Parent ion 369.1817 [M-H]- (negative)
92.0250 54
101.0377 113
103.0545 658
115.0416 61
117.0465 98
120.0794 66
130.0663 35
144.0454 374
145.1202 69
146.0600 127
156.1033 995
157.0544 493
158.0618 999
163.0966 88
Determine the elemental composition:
C21H26N2O4
Major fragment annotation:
158.0618 C10H8NO-, 157.0544 C10H7NO-, 156.1033 C8H14NO2-, 146.0600 C9H8NO-, 144.0454 C9H6NO-
In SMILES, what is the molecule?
O=C(O)CCC1CCCN(C(=O)CCCc2ncc(-c3ccccc3)o2)C1
Which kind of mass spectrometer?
Bruker timsTOF Pro 2
Collision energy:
60 eV
CCS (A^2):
200.4
